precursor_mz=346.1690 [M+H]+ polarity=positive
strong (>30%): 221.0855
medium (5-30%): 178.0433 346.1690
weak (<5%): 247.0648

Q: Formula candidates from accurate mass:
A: C15H25FN3O3P (-0.1 ppm), C9H27N7O3S2 (+0.1 ppm), C14H21F2N5O3 (+1.4 ppm), C17H23N5OS (-1.8 ppm), C18H24N3O2P (+3.2 ppm); 21 CHNOPSFCl formulas within 5 ppm
Q: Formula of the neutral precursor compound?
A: C17H23N5OS
Q: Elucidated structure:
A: O=C(NC1CCCCC1)N1CCN(c2ncnc3sccc23)CC1
Q: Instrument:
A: Orbitrap ID-X
Q: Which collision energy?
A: NCE 20
